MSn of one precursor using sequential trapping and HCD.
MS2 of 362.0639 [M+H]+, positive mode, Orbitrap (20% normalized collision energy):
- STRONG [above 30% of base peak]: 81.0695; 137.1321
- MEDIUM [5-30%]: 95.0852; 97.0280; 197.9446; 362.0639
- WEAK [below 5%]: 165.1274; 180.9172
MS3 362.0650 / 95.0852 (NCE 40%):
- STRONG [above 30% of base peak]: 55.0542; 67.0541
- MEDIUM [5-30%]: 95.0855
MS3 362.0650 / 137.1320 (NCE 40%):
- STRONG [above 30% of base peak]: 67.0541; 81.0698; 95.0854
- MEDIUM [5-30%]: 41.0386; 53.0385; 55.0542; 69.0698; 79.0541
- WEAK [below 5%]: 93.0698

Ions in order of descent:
C15H21ClNO3S2+, minus C8H10ClNO3S2 gives C7H11+
C15H21ClNO3S2+, minus C5H4ClNO3S2 gives C10H17+
Formula: C15H20ClNO3S2
Smiles: O=C(NS(=O)(=O)c1sccc1Cl)C1CCC2CCCCC2C1
